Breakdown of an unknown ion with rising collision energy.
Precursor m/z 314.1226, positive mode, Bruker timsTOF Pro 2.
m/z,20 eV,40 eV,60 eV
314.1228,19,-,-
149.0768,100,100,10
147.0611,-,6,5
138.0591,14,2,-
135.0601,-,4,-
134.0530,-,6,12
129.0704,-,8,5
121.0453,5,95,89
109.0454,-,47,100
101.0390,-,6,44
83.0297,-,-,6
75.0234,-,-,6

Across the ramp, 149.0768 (C10H10F+) is the base peak at the low end and 109.0454 (C7H6F+) at the high end.
Adduct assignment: [M+H]+
What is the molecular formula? C15H20FNO3S
Proposed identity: 1-(4-fluorophenyl)-N-(3-methanesulfonylpropyl)cyclobutane-1-carboxamide
Propose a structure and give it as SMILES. c1(C2(C(=O)NCCCS(C)(=O)=O)CCC2)ccc(F)cc1
